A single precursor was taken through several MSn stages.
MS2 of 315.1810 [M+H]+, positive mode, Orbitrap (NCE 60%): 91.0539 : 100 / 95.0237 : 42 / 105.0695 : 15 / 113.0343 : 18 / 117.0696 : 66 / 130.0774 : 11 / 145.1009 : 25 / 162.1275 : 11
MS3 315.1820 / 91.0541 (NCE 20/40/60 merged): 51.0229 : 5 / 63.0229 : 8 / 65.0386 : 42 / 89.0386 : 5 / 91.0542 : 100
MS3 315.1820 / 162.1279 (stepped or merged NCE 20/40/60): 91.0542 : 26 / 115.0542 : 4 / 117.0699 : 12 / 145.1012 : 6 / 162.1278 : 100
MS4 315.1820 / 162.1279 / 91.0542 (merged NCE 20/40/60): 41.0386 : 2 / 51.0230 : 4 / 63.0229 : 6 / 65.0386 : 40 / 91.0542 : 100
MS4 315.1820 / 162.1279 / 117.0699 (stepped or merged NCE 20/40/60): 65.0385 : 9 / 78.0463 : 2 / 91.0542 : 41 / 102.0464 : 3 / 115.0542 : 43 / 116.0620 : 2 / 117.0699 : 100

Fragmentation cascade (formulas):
C17H23N4O2+, minus C10H16N4O2 gives C7H7+
C17H23N4O2+, minus C6H7N3O2 gives C11H16N+, minus C4H9N gives C7H7+
C17H23N4O2+, minus C6H7N3O2 gives C11H16N+, minus C2H7N gives C9H9+
{"formula": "C17H22N4O2", "smiles": "COc1nn(C)cc1NC(=O)N1CCC(Cc2ccccc2)C1"}
